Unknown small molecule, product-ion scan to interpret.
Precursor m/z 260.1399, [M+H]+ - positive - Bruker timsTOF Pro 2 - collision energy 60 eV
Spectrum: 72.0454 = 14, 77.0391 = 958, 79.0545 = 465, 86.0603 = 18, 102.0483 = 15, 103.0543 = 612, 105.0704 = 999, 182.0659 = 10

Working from [M+H]+: M = 260.1399 - 1.0073 = 259.1326 Da.
How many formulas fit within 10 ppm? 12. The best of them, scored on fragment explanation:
C14H17N3O2 +2.1 ppm, 100%
C11H18FN3O3 -2.3 ppm, 80%
C7H14FN9O +8.1 ppm, 100%
Result: C14H17N3O2 (+2.1 ppm, RDBE 8). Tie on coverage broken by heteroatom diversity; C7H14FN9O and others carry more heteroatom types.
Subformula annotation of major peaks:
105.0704 C8H9+, loss of C6H9N3O2
103.0543 C8H7+, loss of C6H11N3O2
79.0545 C6H7+, loss of C8H11N3O2
77.0391 C6H5+, loss of C8H13N3O2; phenyl
ID: Cc1noc(C)c1NC(=O)NC(C)c1ccccc1  FORMULA: C14H17N3O2
